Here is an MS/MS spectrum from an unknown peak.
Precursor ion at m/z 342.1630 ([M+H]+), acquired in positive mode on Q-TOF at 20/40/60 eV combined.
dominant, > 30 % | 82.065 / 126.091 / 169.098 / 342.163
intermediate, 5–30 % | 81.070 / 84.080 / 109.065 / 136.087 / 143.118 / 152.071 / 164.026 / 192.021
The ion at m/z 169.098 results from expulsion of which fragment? C8H9F2NO
Which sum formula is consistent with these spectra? C16H21F2N3O3
Structural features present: amide, urea, benzene ring, piperidine, aryl fluoride
Structure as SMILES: NC(=O)CC1CCN(C(=O)NCCOc2ccc(F)cc2F)CC1
Compound: 4-(carbamoylmethyl)-N-[2-(2,4-difluorophenoxy)ethyl]piperidine-1-carboxamide
